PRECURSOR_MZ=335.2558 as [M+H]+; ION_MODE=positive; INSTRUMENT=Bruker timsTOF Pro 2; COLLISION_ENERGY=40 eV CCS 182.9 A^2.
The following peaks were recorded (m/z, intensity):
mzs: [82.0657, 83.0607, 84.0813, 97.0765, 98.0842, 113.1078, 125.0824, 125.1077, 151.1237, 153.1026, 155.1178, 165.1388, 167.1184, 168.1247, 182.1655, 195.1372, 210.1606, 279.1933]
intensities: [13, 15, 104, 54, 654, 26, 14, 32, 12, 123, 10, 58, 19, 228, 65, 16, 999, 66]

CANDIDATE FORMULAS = C17H30N6O (+1.2 ppm), C14H31FN6O2 (-2.2 ppm), C16H35ClN4O (-4.2 ppm), C16H34N2O5 (+5.2 ppm), C19H36F2S (-6.1 ppm); 13 CHNOPSFCl formulas within 10 ppm
FORMULA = C17H30N6O
FRAGMENTS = 210.1606 C11H20N3O+, 168.1247 C7H14N5+, 153.1026 C8H13N2O+, 98.0842 C5H10N2+, 84.0813 C5H10N+
SMILES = CC(C)(C)n1ncnc1CN1CCN(C2CCCCNC2=O)CC1
